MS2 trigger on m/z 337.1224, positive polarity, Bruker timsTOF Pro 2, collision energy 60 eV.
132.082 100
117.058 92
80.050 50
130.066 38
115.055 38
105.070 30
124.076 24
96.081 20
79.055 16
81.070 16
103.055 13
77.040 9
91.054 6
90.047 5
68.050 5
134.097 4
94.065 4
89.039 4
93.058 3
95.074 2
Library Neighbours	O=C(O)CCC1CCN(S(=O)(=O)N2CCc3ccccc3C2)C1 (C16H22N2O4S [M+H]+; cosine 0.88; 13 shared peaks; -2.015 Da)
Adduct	[M+H]+
Candidate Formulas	C16H17F5O2 (+0.8 ppm), C16H20N2O4S (+2.2 ppm), C13H19ClF2N4O2 (-4.0 ppm); 79 CHNOPSFCl formulas within 10 ppm
Formula	C16H20N2O4S
Name	7-(1,2,3,4-tetrahydroisoquinoline-2-sulfonyl)-7-azabicyclo[2.2.1]heptane-2-carboxylic acid
Smiles	c1ccc2c(c1)CCN(S(=O)(=O)N1C3CCC1C(C(=O)O)C3)C2
